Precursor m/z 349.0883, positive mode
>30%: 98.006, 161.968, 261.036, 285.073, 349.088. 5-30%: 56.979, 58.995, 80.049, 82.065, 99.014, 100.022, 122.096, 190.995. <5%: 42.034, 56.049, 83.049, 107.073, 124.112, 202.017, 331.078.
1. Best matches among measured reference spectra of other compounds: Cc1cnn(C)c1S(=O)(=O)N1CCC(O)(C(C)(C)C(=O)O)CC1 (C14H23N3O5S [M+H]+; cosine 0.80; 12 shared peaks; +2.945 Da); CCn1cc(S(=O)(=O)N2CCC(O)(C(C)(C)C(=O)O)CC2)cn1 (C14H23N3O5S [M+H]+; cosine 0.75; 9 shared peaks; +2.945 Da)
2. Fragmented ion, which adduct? [M+H]+
3. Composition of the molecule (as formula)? C13H20N2O5S2
4. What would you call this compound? 2-{4-hydroxy-1-[(2-methyl-1,3-thiazol-5-yl)sulfonyl]piperidin-4-yl}-2-methylpropanoic acid
5. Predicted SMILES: O=C(O)C(C)(C)C1(O)CCN(S(=O)(=O)c2cnc(C)s2)CC1
6. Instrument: Orbitrap ID-X
7. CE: merged NCE 20/30/60
